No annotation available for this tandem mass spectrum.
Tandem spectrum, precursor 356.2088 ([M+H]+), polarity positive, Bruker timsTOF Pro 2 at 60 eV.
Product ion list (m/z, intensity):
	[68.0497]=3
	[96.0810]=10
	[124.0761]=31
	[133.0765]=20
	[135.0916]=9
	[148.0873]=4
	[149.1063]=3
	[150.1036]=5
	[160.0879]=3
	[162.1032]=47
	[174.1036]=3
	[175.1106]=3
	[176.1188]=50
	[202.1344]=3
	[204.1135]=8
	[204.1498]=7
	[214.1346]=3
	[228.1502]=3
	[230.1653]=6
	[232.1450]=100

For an [M+H]+ ion, the uncharged species has mass 356.2088 - 1.0073 = 355.2015 Da.
10 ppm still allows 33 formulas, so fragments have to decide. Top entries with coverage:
C16H26FN5O3 -1.3 ppm, 98%
C19H25N5O2 +2.0 ppm, 100%
C17H30N3O3P -2.7 ppm, 98%
C16H29N5O2S -7.5 ppm, 98%
C14H23F2N9 -8.2 ppm, 90%
Parsimony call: C19H25N5O2 (+2.0 ppm, RDBE 10) beats C16H26FN5O3, which covers the fragments equally but needs more heteroatom kinds.
Interpreting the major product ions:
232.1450 C13H18N3O+, loss of C6H8N2O
204.1135 C11H14N3O+, loss of C8H12N2O
176.1188 C10H14N3+, loss of C9H12N2O2
162.1032 C9H12N3+, loss of C10H14N2O2
135.0916 C8H11N2+, loss of C11H15N3O2
133.0765 C8H9N2+, loss of C11H17N3O2
96.0810 C6H10N+, loss of C13H16N4O2
Possible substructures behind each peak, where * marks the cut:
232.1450 *C1(O)CCCN(c2cc(C)nc(C3CC3)n2)C1
135.0916 *c1cc(C)nc(C2CC2)n1
133.0765 *c1cc(C)nc(C2CC2)n1
Correct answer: Cc1cc(N2CCCC(O)(Cc3nc(C4CC4)no3)C2)nc(C2CC2)n1 with formula C19H25N5O2
